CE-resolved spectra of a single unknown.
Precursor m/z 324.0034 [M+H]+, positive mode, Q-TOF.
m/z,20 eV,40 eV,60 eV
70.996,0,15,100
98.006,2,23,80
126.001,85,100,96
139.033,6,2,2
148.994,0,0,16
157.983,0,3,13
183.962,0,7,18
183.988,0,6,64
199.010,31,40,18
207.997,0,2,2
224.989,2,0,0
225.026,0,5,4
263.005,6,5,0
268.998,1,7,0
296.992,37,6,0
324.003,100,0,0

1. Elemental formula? C13H10ClN3OS2
2. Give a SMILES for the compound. Cc1ncsc1C(=O)N(C)c1nc2cc(Cl)ccc2s1
